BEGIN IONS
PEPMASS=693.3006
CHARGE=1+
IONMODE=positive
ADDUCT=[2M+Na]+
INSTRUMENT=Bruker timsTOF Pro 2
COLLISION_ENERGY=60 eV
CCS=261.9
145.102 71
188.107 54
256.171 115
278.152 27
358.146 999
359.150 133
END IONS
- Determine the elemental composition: C18H25NO3S
- Which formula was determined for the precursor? C36H50N2NaO6S2+
- Predicted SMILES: CC1CC(c2ccccc2)CN1C(=O)CC1(CS(C)(=O)=O)CC1
